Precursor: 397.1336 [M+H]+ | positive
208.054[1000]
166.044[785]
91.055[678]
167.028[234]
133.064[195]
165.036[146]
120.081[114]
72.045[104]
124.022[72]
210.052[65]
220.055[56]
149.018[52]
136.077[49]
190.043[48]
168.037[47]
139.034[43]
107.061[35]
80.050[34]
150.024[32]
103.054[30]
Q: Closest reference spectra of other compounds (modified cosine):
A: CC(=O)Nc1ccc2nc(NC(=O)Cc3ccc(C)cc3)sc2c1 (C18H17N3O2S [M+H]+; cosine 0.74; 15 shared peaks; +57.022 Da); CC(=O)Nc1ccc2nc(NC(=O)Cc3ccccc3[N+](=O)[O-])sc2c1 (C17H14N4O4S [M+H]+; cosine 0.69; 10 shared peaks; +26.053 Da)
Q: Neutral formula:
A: C20H20N4O3S
Q: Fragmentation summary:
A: 220.055 C10H10N3OS+; 208.054 C9H10N3OS+; 166.044 C7H8N3S+; 149.018 C7H5N2S+; 133.064 C9H9O+; 120.081 C8H10N+; 91.055 C7H7+; 72.045 C3H6NO+
Q: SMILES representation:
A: CC(=O)Nc1ccc2nc(NC(=O)CCNC(=O)Cc3ccccc3)sc2c1
Q: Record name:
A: N-(6-acetamido-1,3-benzothiazol-2-yl)-3-(2-phenylacetamido)propanamide
Q: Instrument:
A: Bruker timsTOF Pro 2
Q: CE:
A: 60 eV
Q: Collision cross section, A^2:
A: 201.7
